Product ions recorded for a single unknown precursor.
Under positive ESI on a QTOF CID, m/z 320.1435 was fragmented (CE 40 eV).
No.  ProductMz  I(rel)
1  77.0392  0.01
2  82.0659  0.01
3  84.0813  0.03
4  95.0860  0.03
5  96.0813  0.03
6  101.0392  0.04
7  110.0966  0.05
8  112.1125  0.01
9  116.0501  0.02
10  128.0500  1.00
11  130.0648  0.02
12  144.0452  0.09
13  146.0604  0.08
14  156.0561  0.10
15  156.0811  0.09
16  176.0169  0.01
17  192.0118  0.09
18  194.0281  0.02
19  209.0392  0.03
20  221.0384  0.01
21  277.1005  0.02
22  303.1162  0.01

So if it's [M+H]+, the molecule itself is 320.1435 - 1.0073 = 319.1362 Da.
There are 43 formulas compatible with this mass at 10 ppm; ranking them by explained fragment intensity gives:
C16H21N3O2S +2.4 ppm, 100%
C16H18FN3O3 +9.4 ppm, 96%
C14H15F2N7 +1.6 ppm, 95%
C17H22NO3P +7.8 ppm, 92%
C21H18FNO -3.2 ppm, 91%
m/z 176.0169 cannot arise from C16H18FN3O3, but from C16H21N3O2S it is readily C9H6NOS+.
Most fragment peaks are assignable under C16H21N3O2S, so it is kept (+2.4 ppm, RDBE 8).
Diagnostic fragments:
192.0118 C9H6NO2S+, loss of C7H16N2
128.0500 C9H6N+, loss of C7H16N2O2S
110.0966 C7H12N+, loss of C9H10N2O2S
Structure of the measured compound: 1-[1-(isoquinoline-5-sulfonyl)piperidin-2-yl]ethan-1-amine, C16H21N3O2S, C1(C(C)N)CCCCN1S(=O)(=O)c1cccc2cnccc12.
Configuration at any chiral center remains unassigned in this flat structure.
